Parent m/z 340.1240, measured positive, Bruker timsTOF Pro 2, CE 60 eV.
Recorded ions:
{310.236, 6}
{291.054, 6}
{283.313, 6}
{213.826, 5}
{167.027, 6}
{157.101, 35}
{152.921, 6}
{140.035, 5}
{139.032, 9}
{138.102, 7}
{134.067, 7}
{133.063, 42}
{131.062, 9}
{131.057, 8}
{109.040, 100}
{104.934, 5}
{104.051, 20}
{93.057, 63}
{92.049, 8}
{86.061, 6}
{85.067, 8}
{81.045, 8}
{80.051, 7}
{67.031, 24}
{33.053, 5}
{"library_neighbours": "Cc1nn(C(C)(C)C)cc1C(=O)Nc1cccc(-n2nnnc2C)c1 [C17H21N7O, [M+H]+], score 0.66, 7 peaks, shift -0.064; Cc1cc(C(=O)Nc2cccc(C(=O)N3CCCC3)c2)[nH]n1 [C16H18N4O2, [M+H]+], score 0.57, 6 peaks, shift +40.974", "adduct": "[M+Na]+", "neutral_mass": "317.1340", "formula": "C17H17F2N3O", "fragments": "109.040 C5H5N2O+; 86.061 C4H8NO+", "smiles": "Cc1ccc2c(c1)C(NC(=O)c1cc(C(F)F)ncn1)CCC2"}
